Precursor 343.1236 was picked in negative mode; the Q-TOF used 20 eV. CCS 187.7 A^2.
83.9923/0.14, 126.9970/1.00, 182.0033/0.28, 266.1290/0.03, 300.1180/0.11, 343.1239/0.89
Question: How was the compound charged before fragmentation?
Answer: [M-H]-
Question: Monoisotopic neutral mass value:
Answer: 344.1307
Question: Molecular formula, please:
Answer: C17H20N4O2S
Question: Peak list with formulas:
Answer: 300.1180 C16H18N3OS-; 182.0033 C6H4N3O2S-; 126.9970 C4H3N2OS-; 83.9923 C3H2NS-
Question: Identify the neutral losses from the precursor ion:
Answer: CHNO (isocyanic acid) to 300.1180
Question: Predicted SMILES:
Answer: C(NC(=O)N1Cc2ccccc2CC1CC)c1nc(C(N)=O)cs1
